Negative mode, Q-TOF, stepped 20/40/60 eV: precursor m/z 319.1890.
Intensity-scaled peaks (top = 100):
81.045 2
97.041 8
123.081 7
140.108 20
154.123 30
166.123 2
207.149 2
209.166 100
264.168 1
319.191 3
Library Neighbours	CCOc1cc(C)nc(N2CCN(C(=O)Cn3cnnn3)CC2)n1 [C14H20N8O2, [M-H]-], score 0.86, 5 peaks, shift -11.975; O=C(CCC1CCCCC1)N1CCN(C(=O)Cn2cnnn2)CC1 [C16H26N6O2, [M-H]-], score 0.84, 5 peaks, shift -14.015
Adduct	[M-H]-
Formula	C15H24N6O2
Fragments	209.166 C12H21N2O-; 154.123 C9H16NO-; 140.108 C8H14NO-; 123.081 C8H11O-
Smiles	O=C(CC1CCCCC1)N1CCN(C(=O)Cn2cnnn2)CC1
